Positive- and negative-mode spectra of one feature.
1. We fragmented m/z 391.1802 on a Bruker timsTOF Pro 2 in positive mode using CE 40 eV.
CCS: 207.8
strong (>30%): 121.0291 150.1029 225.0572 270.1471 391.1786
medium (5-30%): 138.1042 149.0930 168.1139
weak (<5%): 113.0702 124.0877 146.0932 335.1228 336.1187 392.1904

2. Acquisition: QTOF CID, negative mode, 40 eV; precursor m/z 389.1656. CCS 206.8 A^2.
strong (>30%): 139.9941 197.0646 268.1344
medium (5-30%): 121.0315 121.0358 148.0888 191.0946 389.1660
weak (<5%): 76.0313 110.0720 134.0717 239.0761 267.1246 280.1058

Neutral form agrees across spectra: 390.1729 from 391.1802 as [M+H]+; 390.1729 from 389.1656 as [M-H]-.
What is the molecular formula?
C19H26N4O3S
Main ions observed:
from the [M-H]- precursor, 197.0646 C10H13O2S-, 191.0946 C9H11N4O-, 148.0888 C8H10N3-, 134.0717 C7H8N3-, 121.0315 C4H9O2S-
Connectivity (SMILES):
CCCCS(=O)(=O)c1ccc(C(=O)NC2CCc3nc(CC)nn3C2)cc1
